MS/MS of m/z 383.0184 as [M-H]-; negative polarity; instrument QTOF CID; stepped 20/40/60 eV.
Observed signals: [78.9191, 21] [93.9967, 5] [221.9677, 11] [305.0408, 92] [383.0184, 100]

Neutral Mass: 384.0256
Precursor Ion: C14H16BrN4O2S-
Fragments: 305.0408 C13H14BrN4-, 221.9677 C8H5BrN3-, 93.9967 CH4NO2S-, 78.9191 Br-
Diagnostic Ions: 78.9191 = bromide
Formula: C14H17BrN4O2S
Rdbe: 8
Groups: aniline nitrogen, sulfonamide, benzene ring, piperidine, pyrimidine, aryl bromide
Smiles: CS(=O)(=O)N1CCCC(Nc2ncnc3ccc(Br)cc23)C1
